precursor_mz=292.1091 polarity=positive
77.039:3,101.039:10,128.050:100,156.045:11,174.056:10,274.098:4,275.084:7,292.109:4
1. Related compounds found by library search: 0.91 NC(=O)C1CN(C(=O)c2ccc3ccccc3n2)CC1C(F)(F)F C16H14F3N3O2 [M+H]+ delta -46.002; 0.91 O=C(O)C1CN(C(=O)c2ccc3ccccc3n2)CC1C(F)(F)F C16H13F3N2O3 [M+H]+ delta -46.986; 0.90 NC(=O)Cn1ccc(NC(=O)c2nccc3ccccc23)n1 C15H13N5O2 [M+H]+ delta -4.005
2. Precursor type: [M+H]+
3. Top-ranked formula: C17H13N3O2
4. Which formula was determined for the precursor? C17H14N3O2+
5. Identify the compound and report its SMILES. NC(=O)c1cccc(NC(=O)c2nccc3ccccc23)c1
6. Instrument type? Bruker timsTOF Pro 2
7. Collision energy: stepped 20/40/60 eV
8. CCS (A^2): 165.9
